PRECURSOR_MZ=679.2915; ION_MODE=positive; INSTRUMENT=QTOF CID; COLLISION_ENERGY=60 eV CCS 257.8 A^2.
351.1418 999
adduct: [2M+Na]+
neutral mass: 328.1511
formula: C15H19F3N4O
precursor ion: C30H38F6N8NaO2+
